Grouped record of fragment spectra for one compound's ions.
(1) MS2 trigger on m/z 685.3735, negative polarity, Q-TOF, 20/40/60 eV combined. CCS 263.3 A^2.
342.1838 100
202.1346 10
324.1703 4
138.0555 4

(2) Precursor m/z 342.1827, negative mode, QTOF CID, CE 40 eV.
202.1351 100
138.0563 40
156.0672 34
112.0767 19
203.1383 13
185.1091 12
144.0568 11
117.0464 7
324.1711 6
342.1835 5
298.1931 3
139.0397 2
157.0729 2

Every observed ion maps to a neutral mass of 343.1904 from 685.3735 as [2M-H]-, 343.1900 from 342.1827 as [M-H]-.
{"formula": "C19H25N3O3", "fragments": "from the [2M-H]- precursor, 342.1838 C19H24N3O3-, 324.1703 C19H22N3O2-, 202.1346 C12H16N3-, 138.0555 C7H8NO2-", "smiles": "CCC(C)C(NC(=O)C1CCC(C(=O)O)C1)c1nc2ccccc2[nH]1", "name": "rac-(1R,3S)-3-{[1-(1H-1,3-benzodiazol-2-yl)-2-methylbutyl]carbamoyl}cyclopentane-1-carboxylic acid"}
